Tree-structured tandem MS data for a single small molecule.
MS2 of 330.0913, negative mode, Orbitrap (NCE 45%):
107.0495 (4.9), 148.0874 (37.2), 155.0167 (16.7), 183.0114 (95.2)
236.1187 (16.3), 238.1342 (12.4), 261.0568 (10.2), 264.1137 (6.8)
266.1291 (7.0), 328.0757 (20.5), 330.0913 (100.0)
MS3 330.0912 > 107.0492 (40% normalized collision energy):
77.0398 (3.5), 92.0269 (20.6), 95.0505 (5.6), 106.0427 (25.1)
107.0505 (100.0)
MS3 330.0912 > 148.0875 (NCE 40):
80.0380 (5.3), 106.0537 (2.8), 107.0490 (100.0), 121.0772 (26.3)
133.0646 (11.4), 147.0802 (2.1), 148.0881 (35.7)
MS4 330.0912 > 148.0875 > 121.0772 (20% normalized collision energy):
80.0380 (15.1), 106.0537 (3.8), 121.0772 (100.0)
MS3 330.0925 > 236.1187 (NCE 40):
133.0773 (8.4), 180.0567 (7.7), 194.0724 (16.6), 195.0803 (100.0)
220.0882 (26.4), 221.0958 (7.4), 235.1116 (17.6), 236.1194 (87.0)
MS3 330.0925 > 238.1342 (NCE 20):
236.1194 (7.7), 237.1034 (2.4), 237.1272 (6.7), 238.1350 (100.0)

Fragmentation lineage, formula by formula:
C16H16N3O3S- -(C11H11O3S)-> C5H5N3-
C16H16N3O3S- -(C8H6O3S)-> C8H10N3- -(CHN)-> C7H9N2-
adduct	[M-H]-
formula	C16H17N3O3S
name	N-[2-(cyclopropylmethyl)pyrimidin-5-yl]-1,3-dihydro-2-benzofuran-5-sulfonamide
smiles	C1CC1Cc1ncc(NS(=O)(=O)c2ccc3c(c2)COC3)cn1
